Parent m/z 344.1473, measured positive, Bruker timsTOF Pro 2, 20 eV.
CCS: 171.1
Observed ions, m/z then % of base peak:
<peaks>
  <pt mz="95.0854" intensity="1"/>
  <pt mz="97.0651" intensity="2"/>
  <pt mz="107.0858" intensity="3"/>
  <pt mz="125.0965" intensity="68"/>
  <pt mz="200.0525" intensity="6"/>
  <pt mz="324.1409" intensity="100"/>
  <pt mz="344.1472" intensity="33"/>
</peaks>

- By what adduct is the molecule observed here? [M+H]+
- Which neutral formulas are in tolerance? C9H23Cl2N9O (-0.7 ppm), C17H20F3NO3 (+1.4 ppm), C13H22N5O4P (-2.7 ppm), C9H19F2N7O5 (-4.5 ppm), C15H19F6NO (+8.6 ppm); 54 CHNOPSFCl formulas within 10 ppm
- Formula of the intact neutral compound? C17H20F3NO3
- Fragmentation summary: 324.1409 C17H20F2NO3+; 125.0965 C8H13O+
- Annotated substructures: amide; benzene ring; trifluoromethyl
- Write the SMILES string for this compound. CC1(C)C(NC(=O)COc2ccccc2C(F)(F)F)C2CCOC21
